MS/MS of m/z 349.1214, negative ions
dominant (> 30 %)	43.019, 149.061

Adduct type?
[M+Cl]-
Empirical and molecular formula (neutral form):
C19H22O4
Degree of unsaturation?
9
Superclass/class:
Linear diarylheptanoids
Origin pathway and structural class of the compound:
Shikimates and Phenylpropanoids > Diarylheptanoids > Linear diarylheptanoids
Identified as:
Platyphyllonol
Identify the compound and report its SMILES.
O=C(CCc1ccc(O)cc1)CC(O)CCc1ccc(O)cc1
Instrument:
Orbitrap ID-X
Collision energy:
NCE 60%
